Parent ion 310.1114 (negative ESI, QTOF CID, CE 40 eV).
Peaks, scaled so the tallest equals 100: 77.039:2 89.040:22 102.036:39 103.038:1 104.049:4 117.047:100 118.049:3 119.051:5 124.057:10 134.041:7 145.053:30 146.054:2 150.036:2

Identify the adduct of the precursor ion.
[M-H]-
Exact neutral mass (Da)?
311.1182
Give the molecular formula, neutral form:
C16H14FN5O
Label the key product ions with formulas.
134.041 C8H5FN-; 124.057 C7H7FN-; 119.051 C8H7O-; 104.049 C7H6N-; 89.040 C7H5-
SMILES:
c1cccc(-c2nnn(CC(=O)Nc3cc(F)ccc3C)n2)c1
State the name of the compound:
N-(5-fluoro-2-methylphenyl)-2-(5-phenyl-2H-1,2,3,4-tetrazol-2-yl)acetamide
